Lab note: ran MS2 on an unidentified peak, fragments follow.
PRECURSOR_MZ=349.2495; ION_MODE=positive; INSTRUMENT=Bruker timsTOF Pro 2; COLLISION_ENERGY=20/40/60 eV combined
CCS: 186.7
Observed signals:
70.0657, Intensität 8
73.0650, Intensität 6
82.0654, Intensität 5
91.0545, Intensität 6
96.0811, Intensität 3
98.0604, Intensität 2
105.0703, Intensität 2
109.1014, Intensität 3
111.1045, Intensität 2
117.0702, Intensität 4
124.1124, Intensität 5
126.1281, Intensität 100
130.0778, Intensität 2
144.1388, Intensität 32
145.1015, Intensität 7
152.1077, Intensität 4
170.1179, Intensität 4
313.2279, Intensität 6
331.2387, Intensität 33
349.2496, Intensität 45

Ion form [M+H]+; neutral M computed as 349.2495 - 1.0073 = 348.2422.
17 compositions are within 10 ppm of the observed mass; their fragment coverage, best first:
C20H32N2O3 +2.7 ppm, 98%
C15H33ClN6O +5.1 ppm, 85%
C14H33N6O2P +5.6 ppm, 77%
Note: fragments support C20H32N2O3 best. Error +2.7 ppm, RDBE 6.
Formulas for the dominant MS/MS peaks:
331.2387 C20H31N2O2+, loss of water (H2O)
313.2279 C20H29N2O+, loss of two waters (H4O2)
145.1015 C11H13+, loss of C9H20N2O3
144.1388 C8H18NO+, loss of C12H15NO2
126.1281 C8H16N+, loss of C12H17NO3
124.1124 C8H14N+, loss of C12H19NO3
91.0545 C7H7+, loss of C13H26N2O3; benzyl/tropylium
73.0650 C4H9O+, loss of C16H24N2O2
70.0657 C4H8N+, loss of C16H25NO3
Solution: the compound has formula C20H32N2O3 and SMILES CC(O)CC(CNC(=O)N1CC(C)(C)OC(C)(C)C1)c1ccccc1.
